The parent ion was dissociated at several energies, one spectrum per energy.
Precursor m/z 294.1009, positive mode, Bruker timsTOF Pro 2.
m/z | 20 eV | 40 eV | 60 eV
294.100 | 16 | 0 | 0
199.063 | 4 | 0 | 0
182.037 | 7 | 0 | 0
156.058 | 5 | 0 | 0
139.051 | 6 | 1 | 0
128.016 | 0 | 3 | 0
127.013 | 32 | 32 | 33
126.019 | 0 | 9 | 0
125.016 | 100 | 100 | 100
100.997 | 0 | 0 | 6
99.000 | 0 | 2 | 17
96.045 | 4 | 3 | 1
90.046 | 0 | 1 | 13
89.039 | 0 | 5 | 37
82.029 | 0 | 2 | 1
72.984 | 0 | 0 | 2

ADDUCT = [M+H]+
FRAGMENTS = 125.016 C7H6Cl+, 90.046 C7H6+, 89.039 C7H5+
FORMULA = C14H16ClN3O2
SMILES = c1(C)cc(CNC(=O)N(C)Cc2cccc(Cl)c2)on1
